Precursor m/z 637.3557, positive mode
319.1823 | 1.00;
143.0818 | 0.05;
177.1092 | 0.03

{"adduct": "[2M+H]+", "formula": "C18H23FN2O2", "precursor_ion": "C36H47F2N4O4+", "fragments": "143.0818 C6H11N2O2+", "smiles": "CN1C(=O)CCC1C(=O)NC(c1ccc(F)cc1)C1CCCC1", "instrument": "Bruker timsTOF Pro 2", "collision_energy": "20 eV", "ccs": "268.1"}
